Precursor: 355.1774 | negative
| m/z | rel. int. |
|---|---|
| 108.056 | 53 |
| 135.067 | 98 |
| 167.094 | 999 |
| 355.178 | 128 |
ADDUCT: [M-H]-
NEUTRAL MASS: 356.1848
CANDIDATE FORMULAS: C19H24N4O3 (-0.5 ppm), C13H25N8O2P (+2.4 ppm), C17H23F3N4O (+6.4 ppm), C14H30FN2O5P (-8.3 ppm), C14H30ClFN4OS (+9.5 ppm); 50 CHNOPSFCl formulas within 10 ppm
FORMULA: C19H24N4O3
PRECURSOR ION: C19H23N4O3-
FRAGMENTS: 167.094 C7H11N4O-, 135.067 C6H7N4-, 108.056 C5H6N3-
SMILES: CC=CCOc1cccc(CC(=O)N2CC(OC)C(c3c[nH]nn3)C2)c1
INSTRUMENT: Bruker timsTOF Pro 2
COLLISION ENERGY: stepped 20/40/60 eV
CCS: 187.5
